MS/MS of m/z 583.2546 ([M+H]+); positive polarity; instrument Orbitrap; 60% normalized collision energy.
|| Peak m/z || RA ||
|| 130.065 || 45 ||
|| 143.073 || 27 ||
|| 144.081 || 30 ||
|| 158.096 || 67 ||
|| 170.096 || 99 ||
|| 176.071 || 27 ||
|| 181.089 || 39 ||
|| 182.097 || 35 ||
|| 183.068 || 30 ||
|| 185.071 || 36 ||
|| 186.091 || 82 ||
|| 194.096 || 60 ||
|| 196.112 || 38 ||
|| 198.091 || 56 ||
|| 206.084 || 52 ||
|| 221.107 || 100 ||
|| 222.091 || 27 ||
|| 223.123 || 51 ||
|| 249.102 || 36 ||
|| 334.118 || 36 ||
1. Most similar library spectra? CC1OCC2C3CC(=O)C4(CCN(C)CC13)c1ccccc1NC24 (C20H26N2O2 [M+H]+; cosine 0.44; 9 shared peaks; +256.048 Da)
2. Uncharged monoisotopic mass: 582.2478
3. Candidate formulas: C33H34N4O6 (-0.9 ppm), C21H42F3N4O7PS (+1.6 ppm), C26H36F6N4O2S (+1.7 ppm); 272 CHNOPSFCl formulas within 5 ppm
4. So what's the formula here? C33H34N4O6
5. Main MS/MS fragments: 221.107 C15H13N2+; 194.096 C14H12N+; 186.091 C12H12NO+; 170.096 C12H12N+; 158.096 C11H12N+
6. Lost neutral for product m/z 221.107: C18H22N2O6
7. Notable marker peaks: 130.065 = indolylmethyl (quinolinium)
8. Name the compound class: Organoheterocyclic compounds > Indoles and derivatives > Pyrroloindoles
9. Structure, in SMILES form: COC1C2(O)C(=O)N3C=CC(C)(C)c4[nH]c5ccccc5c4C=C3C(=O)N2C23C(CO)C(C)(C)N2c2ccccc2C13O
10. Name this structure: Okaramine D
11. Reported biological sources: Penicillium simplicissimum
